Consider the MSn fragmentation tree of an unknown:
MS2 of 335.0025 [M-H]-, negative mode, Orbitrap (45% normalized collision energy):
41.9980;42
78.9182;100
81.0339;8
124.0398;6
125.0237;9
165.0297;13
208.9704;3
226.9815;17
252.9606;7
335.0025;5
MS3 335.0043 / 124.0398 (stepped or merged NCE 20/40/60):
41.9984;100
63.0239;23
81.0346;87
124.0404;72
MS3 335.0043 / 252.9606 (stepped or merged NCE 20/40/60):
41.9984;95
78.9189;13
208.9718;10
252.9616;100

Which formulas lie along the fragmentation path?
C14H12BrN2O3-, minus C8H6BrNO gives C6H6NO2-
C14H12BrN2O3-, minus C5H6O gives C9H6BrN2O2-
1. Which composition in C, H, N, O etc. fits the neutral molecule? C14H13BrN2O3
2. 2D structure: Cc1ccc(C(=O)NNC(=O)c2ccoc2C)cc1Br
